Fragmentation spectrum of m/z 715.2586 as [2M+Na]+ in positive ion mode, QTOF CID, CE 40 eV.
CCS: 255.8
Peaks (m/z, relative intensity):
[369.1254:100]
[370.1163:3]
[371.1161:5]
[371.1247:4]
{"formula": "C18H22N2O3S", "precursor_ion": "C36H44N4NaO6S2+"}
